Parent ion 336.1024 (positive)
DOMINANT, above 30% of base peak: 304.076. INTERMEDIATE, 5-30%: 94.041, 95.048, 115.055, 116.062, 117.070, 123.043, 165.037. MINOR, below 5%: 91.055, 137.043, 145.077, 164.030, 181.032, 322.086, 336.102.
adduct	[M+H]+
candidate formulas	C15H14F5NO2 (+2.0 ppm), C15H17N3O4S (+3.4 ppm), C18H14ClN5 (+4.0 ppm), C10H24Cl2N3O3P (+5.6 ppm); 79 CHNOPSFCl formulas within 10 ppm
formula	C15H17N3O4S
precursor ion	C15H18N3O4S+
fragments	304.076 C14H14N3O3S+, 165.037 C9H9OS+, 117.070 C9H9+
name	methyl 5-(2,3-dihydro-1H-indene-5-sulfonamido)-1-methyl-1H-pyrazole-3-carboxylate
smiles	c1(S(=O)(=O)Nc2cc(C(=O)OC)nn2C)ccc2c(c1)CCC2
instrument	Bruker timsTOF Pro 2
collision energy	stepped 20/40/60 eV
ccs	180.0
